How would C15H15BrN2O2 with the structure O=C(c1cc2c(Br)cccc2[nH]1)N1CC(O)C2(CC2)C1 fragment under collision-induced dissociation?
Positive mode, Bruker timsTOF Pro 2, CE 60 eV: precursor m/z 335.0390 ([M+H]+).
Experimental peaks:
HIGH (over 30%):
166.950	193.961
MID (5 to 30%):
221.955	96.082	94.066
LOW (up to 5%):
77.040	115.043	143.038	88.032	81.059
